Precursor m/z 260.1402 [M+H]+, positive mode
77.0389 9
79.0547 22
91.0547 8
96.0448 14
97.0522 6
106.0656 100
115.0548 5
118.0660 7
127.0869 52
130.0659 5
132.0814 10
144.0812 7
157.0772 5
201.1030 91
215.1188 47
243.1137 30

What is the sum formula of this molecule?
C14H17N3O2
Which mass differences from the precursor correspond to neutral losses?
H3N (ammonia) to 243.1137; CH3NO (formamide (or NH3 + CO)) to 215.1188
Which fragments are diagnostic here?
91.0547 = benzyl/tropylium; 77.0389 = phenyl
Structure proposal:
c1(C(N)C(=O)N(C)Cc2cc(C)on2)ccccc1
Instrument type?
Bruker timsTOF Pro 2
Collision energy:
20/40/60 eV combined
Collision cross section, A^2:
162.7
